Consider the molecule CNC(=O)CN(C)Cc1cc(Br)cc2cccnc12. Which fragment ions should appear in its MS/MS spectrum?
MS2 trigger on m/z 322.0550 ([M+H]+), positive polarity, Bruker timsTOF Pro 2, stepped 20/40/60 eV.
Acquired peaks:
# >30%
141.058 [C10H7N+]; 219.976 [C10H7BrN+]; 322.055 [C14H17BrN3O+]
# 5-30%
114.047; 140.050 [C10H6N+]; 263.018 [C12H12BrN2+]
CCS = 162.1
